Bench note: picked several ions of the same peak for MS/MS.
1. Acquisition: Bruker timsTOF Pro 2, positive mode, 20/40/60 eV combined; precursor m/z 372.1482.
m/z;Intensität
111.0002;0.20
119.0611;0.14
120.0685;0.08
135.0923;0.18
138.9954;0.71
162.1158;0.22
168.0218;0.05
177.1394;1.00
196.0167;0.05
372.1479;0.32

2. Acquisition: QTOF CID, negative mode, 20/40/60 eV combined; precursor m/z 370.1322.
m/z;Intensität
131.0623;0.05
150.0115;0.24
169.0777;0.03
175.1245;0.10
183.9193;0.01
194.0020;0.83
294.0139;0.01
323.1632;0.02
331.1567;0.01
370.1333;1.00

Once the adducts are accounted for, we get 371.1409 from 372.1482 as [M+H]+, 371.1395 from 370.1322 as [M-H]-.
1. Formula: C20H22ClN3O2
2. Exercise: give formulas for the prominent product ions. from the [M+H]+ precursor, 177.1394 C11H17N2+; 162.1158 C10H14N2+; 138.9954 C7H4ClO+; 135.0923 C8H11N2+; 111.0002 C6H4Cl+
3. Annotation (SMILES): CC1CN(C)c2ccccc2N(C(=O)CNC(=O)c2cccc(Cl)c2)C1
